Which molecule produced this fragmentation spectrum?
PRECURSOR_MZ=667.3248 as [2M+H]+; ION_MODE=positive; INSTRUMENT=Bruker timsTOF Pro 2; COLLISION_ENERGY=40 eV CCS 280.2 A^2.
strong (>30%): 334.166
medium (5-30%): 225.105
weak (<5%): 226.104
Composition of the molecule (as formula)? C19H19N5O. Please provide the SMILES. Cc1ccccc1-n1nc(C(=O)Nc2ccc(N)nc2)c2c1CCC2.
